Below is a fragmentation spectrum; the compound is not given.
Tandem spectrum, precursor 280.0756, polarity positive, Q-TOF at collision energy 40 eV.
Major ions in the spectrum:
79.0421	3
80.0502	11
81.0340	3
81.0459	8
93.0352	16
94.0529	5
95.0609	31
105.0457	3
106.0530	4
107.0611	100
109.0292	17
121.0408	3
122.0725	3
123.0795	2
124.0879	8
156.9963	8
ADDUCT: [M+H]+
PRECURSOR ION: C12H14N3O3S+
FORMULA: C12H13N3O3S
SMILES: O=S(=O)(c1ccccc1O)N1CC(c2cc[nH]n2)C1
NAME: 2-{[3-(1H-pyrazol-3-yl)azetidin-1-yl]sulfonyl}phenol
